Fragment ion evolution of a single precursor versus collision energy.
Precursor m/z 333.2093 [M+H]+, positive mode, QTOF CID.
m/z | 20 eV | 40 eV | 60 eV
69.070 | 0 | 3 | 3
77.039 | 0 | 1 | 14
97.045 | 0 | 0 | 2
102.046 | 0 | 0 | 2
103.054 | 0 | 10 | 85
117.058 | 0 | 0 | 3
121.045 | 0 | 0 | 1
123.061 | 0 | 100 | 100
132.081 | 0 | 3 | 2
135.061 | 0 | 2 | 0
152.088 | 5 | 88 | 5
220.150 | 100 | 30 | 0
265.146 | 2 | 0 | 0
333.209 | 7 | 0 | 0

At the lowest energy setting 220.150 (C14H19FN+) is the base peak; at the highest, 123.061 (C8H8F+) is.
Q: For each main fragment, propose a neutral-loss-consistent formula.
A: 220.150 C14H19FN+, 152.088 C9H11FN+, 123.061 C8H8F+, 103.054 C8H7+, 77.039 C6H5+
Q: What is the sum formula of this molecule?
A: C18H25FN4O
Q: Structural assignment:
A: CN(C)c1noc(CN(CCc2cccc(F)c2)C2CCCC2)n1
